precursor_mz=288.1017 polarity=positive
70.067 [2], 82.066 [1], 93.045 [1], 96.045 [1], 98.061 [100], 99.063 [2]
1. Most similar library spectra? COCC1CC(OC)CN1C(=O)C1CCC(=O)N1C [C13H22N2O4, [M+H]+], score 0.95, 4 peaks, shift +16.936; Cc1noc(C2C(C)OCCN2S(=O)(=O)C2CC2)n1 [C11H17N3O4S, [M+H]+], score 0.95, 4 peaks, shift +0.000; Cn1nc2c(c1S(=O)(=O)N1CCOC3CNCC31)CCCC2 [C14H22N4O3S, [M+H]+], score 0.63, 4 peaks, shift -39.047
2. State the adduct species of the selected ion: [M+H]+
3. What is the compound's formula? C11H17N3O4S
4. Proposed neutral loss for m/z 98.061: C6H10N2O3S
5. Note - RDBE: 5
6. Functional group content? sulfonamide, morpholine
7. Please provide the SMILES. CC1OCCN(S(C)(=O)=O)C1c1nc(C2CC2)no1
8. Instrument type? Bruker timsTOF Pro 2
9. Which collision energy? 60 eV
10. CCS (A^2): 158.7
